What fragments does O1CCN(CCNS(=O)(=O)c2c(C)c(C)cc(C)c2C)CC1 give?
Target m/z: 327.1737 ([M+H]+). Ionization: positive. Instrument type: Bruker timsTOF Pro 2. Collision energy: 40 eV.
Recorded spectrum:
MAJOR: m/z 100.076 / 114.092 / 133.102
MODERATE: m/z 70.065 / 90.001 / 91.054 / 105.070
MINOR: m/z 84.081 / 93.070 / 112.076 / 117.070 / 118.078 / 131.086 / 327.173
